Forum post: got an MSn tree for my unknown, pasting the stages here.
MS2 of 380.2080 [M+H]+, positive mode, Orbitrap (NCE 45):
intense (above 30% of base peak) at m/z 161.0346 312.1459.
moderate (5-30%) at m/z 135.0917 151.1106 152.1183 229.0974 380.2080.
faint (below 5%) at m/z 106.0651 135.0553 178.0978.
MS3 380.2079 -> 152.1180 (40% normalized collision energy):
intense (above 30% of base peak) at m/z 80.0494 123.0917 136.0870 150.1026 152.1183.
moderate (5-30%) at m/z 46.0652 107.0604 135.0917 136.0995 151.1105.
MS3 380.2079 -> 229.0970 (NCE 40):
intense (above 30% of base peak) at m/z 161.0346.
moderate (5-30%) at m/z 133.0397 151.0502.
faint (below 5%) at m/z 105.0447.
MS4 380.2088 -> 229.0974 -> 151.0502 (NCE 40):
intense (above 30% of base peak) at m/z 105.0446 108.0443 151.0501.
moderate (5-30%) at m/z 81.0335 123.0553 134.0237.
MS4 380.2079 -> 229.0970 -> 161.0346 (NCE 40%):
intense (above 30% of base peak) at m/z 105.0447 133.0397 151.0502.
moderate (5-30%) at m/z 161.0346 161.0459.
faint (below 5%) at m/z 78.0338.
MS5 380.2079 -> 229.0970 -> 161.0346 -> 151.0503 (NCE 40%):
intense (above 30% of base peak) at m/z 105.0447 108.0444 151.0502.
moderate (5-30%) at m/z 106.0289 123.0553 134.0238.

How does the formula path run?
C21H26N5O2+ -(C13H12N2O2)-> C8H14N3+
C21H26N5O2+ -(C8H13N3)-> C13H13N2O2+ -(C5H8)-> C8H5N2O2+
Question: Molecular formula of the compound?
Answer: C21H25N5O2
Question: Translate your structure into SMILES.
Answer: CN(C)c1cc(CNC(=O)c2ccc3c(c2)[nH]c(=O)n3C2CCCC2)ccn1
Question: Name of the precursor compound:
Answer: 1-cyclopentyl-N-{[2-(dimethylamino)pyridin-4-yl]methyl}-2-oxo-2,3-dihydro-1H-1,3-benzodiazole-5-carboxamide
